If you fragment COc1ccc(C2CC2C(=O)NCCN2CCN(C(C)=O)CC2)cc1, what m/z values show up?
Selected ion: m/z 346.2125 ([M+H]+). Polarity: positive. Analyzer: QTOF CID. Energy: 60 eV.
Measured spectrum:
**above 30% of base peak** 91.0545 [C7H7+], 115.0545 [C9H7+], 117.0701 [C9H9+], 131.0494 [C9H7O+], 132.0571, 142.0418, 147.0808 [C10H11O+], 160.0523
CCS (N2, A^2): 196.2
